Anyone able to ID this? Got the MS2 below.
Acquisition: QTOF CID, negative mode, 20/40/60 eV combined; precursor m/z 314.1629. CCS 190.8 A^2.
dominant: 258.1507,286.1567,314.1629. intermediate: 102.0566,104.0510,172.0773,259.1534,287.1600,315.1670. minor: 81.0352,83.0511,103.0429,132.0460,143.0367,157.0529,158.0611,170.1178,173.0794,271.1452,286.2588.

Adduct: [M-H]-
Fragments: 172.0773 C11H10NO-, 104.0510 C7H6N-, 102.0566 C4H8NO2-
Formula: C16H21N5O2
Rdbe: 9
Groups: amide, benzene ring
Smiles: CCC(OC1CCCC1)C(=O)Nc1ccc(-c2nnn[nH]2)cc1
